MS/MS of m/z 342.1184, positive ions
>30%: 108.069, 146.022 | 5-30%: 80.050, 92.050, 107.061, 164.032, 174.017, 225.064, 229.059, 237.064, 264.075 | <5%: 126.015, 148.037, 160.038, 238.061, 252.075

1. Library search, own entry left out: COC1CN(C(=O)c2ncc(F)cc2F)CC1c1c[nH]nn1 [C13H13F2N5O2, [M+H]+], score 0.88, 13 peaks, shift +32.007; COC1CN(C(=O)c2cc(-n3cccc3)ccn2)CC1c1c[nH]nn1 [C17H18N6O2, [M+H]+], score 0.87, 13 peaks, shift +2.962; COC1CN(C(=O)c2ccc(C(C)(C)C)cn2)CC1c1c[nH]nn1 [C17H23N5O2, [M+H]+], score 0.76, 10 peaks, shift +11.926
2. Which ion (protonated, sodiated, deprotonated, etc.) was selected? [M+H]+
3. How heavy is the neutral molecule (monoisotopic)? 341.1100
4. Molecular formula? C14H14F3N5O2
5. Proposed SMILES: COC1CN(C(=O)c2ccc(C(F)(F)F)cn2)CC1c1c[nH]nn1
6. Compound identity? 2-[(3S,4S)-3-methoxy-4-(1H-1,2,3-triazol-4-yl)pyrrolidine-1-carbonyl]-5-(trifluoromethyl)pyridine
7. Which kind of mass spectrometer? Bruker timsTOF Pro 2
8. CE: 40 eV
9. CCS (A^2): 172.0
